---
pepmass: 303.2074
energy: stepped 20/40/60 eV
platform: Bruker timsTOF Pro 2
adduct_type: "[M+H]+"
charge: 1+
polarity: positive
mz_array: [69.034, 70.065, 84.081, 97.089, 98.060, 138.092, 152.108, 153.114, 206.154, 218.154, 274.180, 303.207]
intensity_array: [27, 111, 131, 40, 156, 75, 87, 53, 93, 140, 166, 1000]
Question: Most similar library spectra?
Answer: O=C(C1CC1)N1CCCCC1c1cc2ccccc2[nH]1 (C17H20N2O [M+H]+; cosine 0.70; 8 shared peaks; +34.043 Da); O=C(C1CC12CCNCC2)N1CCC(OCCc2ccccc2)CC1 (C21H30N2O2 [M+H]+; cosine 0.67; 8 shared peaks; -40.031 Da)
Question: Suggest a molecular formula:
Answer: C18H26N2O2
Question: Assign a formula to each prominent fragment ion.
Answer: 274.180 C17H24NO2+, 218.154 C14H20NO+, 206.154 C13H20NO+, 152.108 C9H14NO+, 138.092 C8H12NO+, 98.060 C5H8NO+, 84.081 C5H10N+, 70.065 C4H8N+
Question: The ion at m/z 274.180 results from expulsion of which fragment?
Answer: CH3N
Question: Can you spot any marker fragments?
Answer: 84.081 = tetrahydropyridinium (piperidine type), 70.065 = pyrrolinium (proline/pyrrolidine immonium)
Question: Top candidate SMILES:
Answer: C1CC(Oc2ccc(C)c(C)c2)CCN1C(=O)C1CCNC1
